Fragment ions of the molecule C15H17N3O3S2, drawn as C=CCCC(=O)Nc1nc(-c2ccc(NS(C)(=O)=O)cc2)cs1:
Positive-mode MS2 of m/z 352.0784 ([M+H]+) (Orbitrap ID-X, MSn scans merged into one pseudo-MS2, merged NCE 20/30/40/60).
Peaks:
Low [below 5%]:
55.0542 [C4H7+] 121.0106 136.0215 122.0184 105.0573 78.0463 [C6H6+] 273.0932 [C14H15N3OS+] 133.0760
Mid [5-30%]:
132.0681 352.0778 [C15H18N3O3S2+] 164.0403 [C8H8N2S+] 131.0604 190.0433 [C9H8N3S+] 104.0494
High [above 30% of base peak]:
191.0511 [C9H9N3S+] 270.0365 [C10H12N3O2S2+] 163.0324 [C8H7N2S+]
